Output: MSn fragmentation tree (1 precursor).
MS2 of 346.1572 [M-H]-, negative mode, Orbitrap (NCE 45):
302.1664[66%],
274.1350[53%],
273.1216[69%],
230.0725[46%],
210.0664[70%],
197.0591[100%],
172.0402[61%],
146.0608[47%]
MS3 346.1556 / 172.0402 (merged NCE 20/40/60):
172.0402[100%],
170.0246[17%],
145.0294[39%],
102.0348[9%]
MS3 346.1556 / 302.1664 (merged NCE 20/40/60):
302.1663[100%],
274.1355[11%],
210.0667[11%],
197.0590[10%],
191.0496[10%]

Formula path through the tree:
C18H21FN3O3-, minus CO2 gives C17H21FN3O-
What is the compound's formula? C18H22FN3O3
What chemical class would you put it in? Organoheterocyclic compounds > Quinolines and derivatives > Quinoline carboxylic acids
Inferred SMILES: CCn1cc(C(=O)O)c(=O)c2c(N)c(F)c(NC3CCCCC3)cc21
